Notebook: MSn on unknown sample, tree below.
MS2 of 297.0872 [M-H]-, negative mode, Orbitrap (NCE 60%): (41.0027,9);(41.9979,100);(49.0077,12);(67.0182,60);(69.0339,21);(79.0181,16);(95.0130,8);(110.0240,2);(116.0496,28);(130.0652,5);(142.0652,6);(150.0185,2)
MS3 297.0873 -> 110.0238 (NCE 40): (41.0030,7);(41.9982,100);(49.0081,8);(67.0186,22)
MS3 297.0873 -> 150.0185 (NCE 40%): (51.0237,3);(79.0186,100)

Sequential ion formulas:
C16H13N2O4- -(C11H9NO2)-> C5H4NO2-
C16H13N2O4- -(C9H9NO)-> C7H4NO3-
- Proposed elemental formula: C16H14N2O4
- So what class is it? Amino acids, peptides, and analogues
- SMILES: O=C(NC(Cc1c[nH]c2ccccc12)C(=O)O)c1ccco1
- Compound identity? 2-[(Furan-2-carbonyl)-amino]-3-(1H-indol-3-yl)-propionic acid
